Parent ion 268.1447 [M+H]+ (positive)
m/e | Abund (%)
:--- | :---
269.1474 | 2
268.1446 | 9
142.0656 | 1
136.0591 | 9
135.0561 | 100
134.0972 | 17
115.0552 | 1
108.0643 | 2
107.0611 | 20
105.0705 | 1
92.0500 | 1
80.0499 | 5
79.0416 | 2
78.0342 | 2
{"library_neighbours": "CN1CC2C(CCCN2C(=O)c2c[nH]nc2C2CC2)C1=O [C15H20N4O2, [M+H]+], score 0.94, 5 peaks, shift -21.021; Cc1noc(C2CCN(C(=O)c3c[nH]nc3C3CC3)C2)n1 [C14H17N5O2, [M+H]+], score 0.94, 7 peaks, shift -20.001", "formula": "C16H17N3O", "fragments": "135.0561 C7H7N2O+; 134.0972 C9H12N+; 107.0611 C6H7N2+; 80.0499 C5H6N+", "groups": "urea, benzene ring, pyridine", "smiles": "Cc1ccncc1NC(=O)N1CCc2ccccc2C1", "name": "N-(4-methylpyridin-3-yl)-1,2,3,4-tetrahydroisoquinoline-2-carboxamide", "instrument": "Bruker timsTOF Pro 2", "collision_energy": "stepped 20/40/60 eV", "ccs": "167.1"}
